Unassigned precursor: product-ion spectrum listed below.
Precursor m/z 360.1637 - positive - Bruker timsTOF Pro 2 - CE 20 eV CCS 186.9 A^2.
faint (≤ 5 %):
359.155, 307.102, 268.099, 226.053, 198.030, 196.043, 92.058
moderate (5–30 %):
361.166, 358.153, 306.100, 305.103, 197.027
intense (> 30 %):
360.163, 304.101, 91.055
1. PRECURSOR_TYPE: [M+H]+
2. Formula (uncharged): C20H25NO3S
3. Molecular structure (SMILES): CCC(C)N(Cc1ccccc1)C(=O)c1ccc(C)c(S(C)(=O)=O)c1
4. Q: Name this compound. N-benzyl-N-(butan-2-yl)-3-methanesulfonyl-4-methylbenzamide
